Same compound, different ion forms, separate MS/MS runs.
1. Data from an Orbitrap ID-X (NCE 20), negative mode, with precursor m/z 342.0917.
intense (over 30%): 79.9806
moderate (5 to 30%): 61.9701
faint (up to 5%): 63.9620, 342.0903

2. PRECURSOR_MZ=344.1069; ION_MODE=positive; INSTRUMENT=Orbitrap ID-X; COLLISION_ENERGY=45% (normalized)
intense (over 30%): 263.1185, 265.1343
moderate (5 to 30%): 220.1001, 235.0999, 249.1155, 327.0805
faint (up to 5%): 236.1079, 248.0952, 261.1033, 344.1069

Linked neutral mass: 343.0990 from 342.0917 as [M-H]-; 343.0996 from 344.1069 as [M+H]+
Question: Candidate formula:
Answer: C17H17N3O3S
Question: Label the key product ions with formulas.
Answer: from the [M-H]- precursor, 79.9806 H2NO2S-; 61.9701 NOS-
Question: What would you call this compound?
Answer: Enpp-1-IN-1
Question: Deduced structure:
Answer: c1cc(OC)cc2nccc(-c3ccc(CNS(N)(=O)=O)cc3)c12
